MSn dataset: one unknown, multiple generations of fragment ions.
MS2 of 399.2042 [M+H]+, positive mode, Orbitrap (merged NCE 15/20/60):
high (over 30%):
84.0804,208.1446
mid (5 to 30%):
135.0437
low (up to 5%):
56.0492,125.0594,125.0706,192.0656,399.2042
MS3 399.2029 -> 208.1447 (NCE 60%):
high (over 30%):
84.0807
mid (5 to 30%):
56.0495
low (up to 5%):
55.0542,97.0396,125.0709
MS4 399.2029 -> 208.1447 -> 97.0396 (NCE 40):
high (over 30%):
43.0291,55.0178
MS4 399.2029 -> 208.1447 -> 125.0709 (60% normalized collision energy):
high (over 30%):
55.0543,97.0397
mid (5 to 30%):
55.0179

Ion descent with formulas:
C21H27N4O4+ -(C10H9NO3)-> C11H18N3O+ -(C7H13N)-> C4H5N2O+
C21H27N4O4+ -(C10H9NO3)-> C11H18N3O+ -(C5H9N)-> C6H9N2O+
Formula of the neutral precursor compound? C21H26N4O4
Annotated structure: COc1cccc(C(=O)NCC(=O)N2CCCCC2c2nnc(C3CCC3)o2)c1
